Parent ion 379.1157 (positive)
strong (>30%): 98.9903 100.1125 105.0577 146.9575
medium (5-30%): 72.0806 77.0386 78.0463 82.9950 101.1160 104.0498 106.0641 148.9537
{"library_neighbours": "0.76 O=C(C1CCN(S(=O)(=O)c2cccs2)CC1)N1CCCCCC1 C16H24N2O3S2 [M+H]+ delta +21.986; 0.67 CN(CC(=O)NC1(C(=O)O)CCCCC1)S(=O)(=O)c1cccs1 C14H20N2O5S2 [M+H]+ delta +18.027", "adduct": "[M+H]+", "candidate_formulas": "C14H23Cl2F3N2O2 (-1.2 ppm), C13H25F2O6PS (+1.8 ppm), C18H22N2O3S2 (+3.3 ppm); 146 CHNOPSFCl formulas within 10 ppm", "formula": "C18H22N2O3S2", "precursor_ion": "C18H23N2O3S2+", "fragments": "146.9575 C4H3O2S2+, 105.0577 C7H7N+, 100.1125 C6H14N+", "smiles": "C=C(C)CN(CC)C(=O)Cc1ccc(NS(=O)(=O)c2cccs2)cc1", "instrument": "Bruker timsTOF Pro 2", "collision_energy": "60 eV", "ccs": "195.0"}
